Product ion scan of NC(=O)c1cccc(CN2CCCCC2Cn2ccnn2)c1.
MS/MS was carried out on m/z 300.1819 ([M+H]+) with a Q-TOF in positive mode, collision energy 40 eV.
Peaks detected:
79.054/2 C6H7+
96.081/2 C6H10N+
106.066/8 C7H8N+
109.077/2 C6H9N2+
134.061/100 C8H8NO+
137.109/3 C8H13N2+
177.103/9 C10H13N2O+
217.134/4 C13H17N2O+
231.149/18 C14H19N2O+
Ion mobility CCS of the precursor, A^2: 163.3
